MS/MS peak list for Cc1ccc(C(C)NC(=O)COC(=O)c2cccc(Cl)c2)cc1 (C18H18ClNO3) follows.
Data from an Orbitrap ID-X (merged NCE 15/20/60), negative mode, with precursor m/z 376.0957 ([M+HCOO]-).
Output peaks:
{"moz": [44.998, 45.993, 61.988, 246.076], "I": [69, 45, 999, 57], "label": ["CHO2-", "", "", ""]}
